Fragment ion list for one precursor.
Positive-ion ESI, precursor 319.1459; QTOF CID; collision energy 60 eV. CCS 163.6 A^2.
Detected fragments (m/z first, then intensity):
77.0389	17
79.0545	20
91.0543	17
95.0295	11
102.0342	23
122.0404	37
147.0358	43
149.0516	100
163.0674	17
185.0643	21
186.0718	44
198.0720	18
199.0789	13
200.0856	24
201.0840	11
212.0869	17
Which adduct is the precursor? [M+H]+. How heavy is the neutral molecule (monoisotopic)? 318.1380. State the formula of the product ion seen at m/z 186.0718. C12H9FN+. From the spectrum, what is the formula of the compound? C17H19FN2O3. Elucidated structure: N#Cc1c(F)cccc1N1CCC(C2CCC(C(=O)O)O2)CC1.
